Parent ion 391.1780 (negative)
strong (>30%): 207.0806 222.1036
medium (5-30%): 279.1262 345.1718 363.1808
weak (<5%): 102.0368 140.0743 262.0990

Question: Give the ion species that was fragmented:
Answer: [M-H]-
Question: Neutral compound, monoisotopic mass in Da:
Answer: 392.1848
Question: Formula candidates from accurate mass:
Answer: C22H24N4O3 (+1.1 ppm), C17H33ClF3O2P (-1.5 ppm), C12H30FN4O7P (+4.2 ppm); 92 CHNOPSFCl formulas within 10 ppm
Question: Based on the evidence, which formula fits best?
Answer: C22H24N4O3
Question: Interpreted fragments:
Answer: 363.1808 C21H23N4O2-; 345.1718 C21H21N4O-; 279.1262 C16H15N4O-; 222.1036 C14H12N3-
Question: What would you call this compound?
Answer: 2-(3-hydroxy-2-oxoazepan-1-yl)-N-[4-(1-methyl-1H-1,3-benzodiazol-2-yl)phenyl]acetamide
Question: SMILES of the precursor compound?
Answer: Cn1c(-c2ccc(NC(=O)CN3CCCCC(O)C3=O)cc2)nc2ccccc21
Question: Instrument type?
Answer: Bruker timsTOF Pro 2
Question: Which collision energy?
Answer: 40 eV
Question: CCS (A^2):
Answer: 207.9
